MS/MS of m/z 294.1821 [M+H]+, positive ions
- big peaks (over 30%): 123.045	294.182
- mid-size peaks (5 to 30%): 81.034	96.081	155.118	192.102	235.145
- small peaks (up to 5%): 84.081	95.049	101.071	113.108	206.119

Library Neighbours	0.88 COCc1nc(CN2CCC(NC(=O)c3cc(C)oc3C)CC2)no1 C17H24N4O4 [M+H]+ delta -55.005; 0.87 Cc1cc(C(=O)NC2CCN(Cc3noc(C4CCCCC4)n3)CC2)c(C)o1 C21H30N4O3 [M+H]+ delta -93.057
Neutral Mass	293.1739
Candidate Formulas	C15H23N3O3 (+3.0 ppm), C12H27N3O3S (-8.5 ppm), C15H26ClF2N (+9.0 ppm); 14 CHNOPSFCl formulas within 10 ppm
Formula	C15H23N3O3
Precursor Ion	C15H24N3O3+
Groups	amide, tertiary amine, piperidine, furan
Smiles	CNC(=O)CN1CCC(NC(=O)c2cc(C)oc2C)CC1
Name	2,5-dimethyl-N-{1-[(methylcarbamoyl)methyl]piperidin-4-yl}furan-3-carboxamide
Instrument	Bruker timsTOF Pro 2
Collision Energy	stepped 20/40/60 eV
Ccs	172.9
